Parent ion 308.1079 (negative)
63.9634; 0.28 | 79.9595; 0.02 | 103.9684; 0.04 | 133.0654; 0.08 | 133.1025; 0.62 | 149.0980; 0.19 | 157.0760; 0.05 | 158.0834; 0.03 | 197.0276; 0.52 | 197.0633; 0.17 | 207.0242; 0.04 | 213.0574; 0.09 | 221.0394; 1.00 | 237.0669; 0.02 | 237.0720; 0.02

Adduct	[M-H]-
Candidate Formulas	C8H18F3N3O6 (+1.3 ppm), C14H19N3O3S (+1.5 ppm), C17H15F4N (+3.6 ppm), C10H19N3O8 (-6.6 ppm), C14H16FN3O4 (+8.7 ppm); 38 CHNOPSFCl formulas within 10 ppm
Formula	C14H19N3O3S
Precursor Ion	C14H18N3O3S-
Fragments	197.0633 C10H13O2S-; 133.1025 C10H13-; 63.9634 O2S-
Groups	sulfonamide; benzene ring
Smiles	c1(C(C)(C)C)ccc(S(=O)(=O)Nc2nonc2CC)cc1
Instrument	Bruker timsTOF Pro 2
Collision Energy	60 eV
Ccs	177.8
